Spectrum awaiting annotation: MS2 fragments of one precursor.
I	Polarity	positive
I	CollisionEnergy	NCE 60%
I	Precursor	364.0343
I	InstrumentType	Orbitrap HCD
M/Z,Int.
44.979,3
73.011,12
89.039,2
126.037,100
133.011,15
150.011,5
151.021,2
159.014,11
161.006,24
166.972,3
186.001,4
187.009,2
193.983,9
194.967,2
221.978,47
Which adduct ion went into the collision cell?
[M+H]+
Product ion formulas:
221.978 C10H5ClNOS+; 193.983 C9H5ClNS+; 186.001 C10H4NOS+; 159.014 C9H5NS+; 126.037 C6H8NS+
Give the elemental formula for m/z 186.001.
C10H4NOS+
Deduce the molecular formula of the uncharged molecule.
C16H14ClN3OS2
Functional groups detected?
amide; benzene ring; thiazole; aryl chloride
What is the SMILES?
Cc1csc(CCNC(=O)c2sc(Cl)nc2-c2ccccc2)n1
